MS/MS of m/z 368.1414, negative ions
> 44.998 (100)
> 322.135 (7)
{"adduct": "[M+HCOO]-", "neutral_mass": "323.1434", "formula": "C19H18FN3O", "fragments": "322.135 C19H17FN3O-", "smiles": "O=C(CCc1c(-c2ccc(F)cc2)nc2ccccn12)NC1CC1", "instrument": "Orbitrap ID-X", "collision_energy": "NCE 20"}
